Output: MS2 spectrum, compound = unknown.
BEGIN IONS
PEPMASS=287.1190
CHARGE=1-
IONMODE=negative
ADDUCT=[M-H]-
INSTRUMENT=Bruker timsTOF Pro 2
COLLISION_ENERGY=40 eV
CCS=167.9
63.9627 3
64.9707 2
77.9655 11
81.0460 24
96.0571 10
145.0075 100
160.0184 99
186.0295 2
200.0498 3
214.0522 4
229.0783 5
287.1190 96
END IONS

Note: [M-H]- assumed; M = 287.1190 + 1.0073 = 288.1263 Da.
Only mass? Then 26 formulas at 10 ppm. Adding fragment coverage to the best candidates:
C11H17F5N2O +0.6 ppm, 93%
C9H14F2N8O +1.4 ppm, 93%
C11H20N4O3S +2.3 ppm, 99%
C9H22FN2O5P +4.3 ppm, 82%
No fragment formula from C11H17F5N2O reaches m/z 77.9655, yet C11H20N4O3S explains it as NO2S-.
Assigned: C11H20N4O3S; ppm error +2.3; rings + double bonds 4.
Subformula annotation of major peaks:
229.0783 C8H13N4O2S-, loss of C3H6O
160.0184 C4H6N3O2S-, loss of C7H13NO
145.0075 C4H5N2O2S-, loss of C7H14N2O
81.0460 C4H5N2-, loss of C7H14N2O3S
77.9655 NO2S-, loss of C11H19N3O
Candidate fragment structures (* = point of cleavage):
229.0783 *CNCC(*)CNS(=O)(=O)c1ccnn1C
160.0184 *NS(=O)(=O)c1ccnn1C
145.0075 *S(=O)(=O)c1ccnn1C
81.0460 *c1ccnn1C
In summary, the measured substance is c1cc(S(=O)(=O)NCC2CNCC(C)(C)O2)n(C)n1, of composition C11H20N4O3S.
